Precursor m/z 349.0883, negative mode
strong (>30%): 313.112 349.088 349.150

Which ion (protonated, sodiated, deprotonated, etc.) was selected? [M+Cl]-
Formula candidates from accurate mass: C10H21Cl2FN6 (+0.1 ppm), C11H18F4N4S (+0.2 ppm), C15H20ClFN2O2 (-2.7 ppm), C16H23FOS2 (+4.7 ppm); 23 CHNOPSFCl formulas within 5 ppm
Neutral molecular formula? C15H20ClFN2O2
What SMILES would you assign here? O=C(NC(CO)CN1CCCCC1)c1cc(F)cc(Cl)c1
Which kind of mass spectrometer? Orbitrap ID-X
CE: 15% (normalized)
